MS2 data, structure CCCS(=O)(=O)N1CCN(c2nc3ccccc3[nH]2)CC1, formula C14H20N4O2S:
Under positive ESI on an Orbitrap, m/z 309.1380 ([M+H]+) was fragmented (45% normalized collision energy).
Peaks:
strong [>30%]: 133.063; 134.071; 146.071; 309.138 | medium [5-30%]: 147.079; 161.094; 201.113; 203.129
